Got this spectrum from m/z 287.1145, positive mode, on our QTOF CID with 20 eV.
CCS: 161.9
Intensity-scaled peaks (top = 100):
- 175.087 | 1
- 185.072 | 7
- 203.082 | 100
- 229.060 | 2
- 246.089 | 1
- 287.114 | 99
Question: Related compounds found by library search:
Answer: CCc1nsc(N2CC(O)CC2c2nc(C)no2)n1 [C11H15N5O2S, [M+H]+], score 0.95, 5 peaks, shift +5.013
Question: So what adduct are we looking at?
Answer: [M+H]+
Question: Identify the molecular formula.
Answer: C14H14N4O3
Question: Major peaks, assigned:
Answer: 203.082 C11H11N2O2+; 185.072 C11H9N2O+
Question: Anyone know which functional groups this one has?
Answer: alcohol, benzene ring, pyrrolidine
Question: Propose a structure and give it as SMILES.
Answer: Cc1noc(C2CC(O)CN2c2nc3ccccc3o2)n1
Question: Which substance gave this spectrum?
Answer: (3R,5R)-1-(1,3-benzoxazol-2-yl)-5-(3-methyl-1,2,4-oxadiazol-5-yl)pyrrolidin-3-ol
